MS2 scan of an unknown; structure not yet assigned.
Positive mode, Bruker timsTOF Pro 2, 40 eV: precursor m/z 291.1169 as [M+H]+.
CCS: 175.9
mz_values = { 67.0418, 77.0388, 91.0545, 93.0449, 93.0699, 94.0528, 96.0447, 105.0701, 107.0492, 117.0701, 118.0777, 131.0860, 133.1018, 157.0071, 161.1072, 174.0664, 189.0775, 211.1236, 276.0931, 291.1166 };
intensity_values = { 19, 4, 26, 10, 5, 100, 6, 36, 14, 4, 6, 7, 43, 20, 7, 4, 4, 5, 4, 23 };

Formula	C15H18N2O2S
Smiles	CC(C)(C)c1ccc(S(=O)(=O)Nc2ccncc2)cc1
Name	4-tert-butyl-N-(pyridin-4-yl)benzene-1-sulfonamide
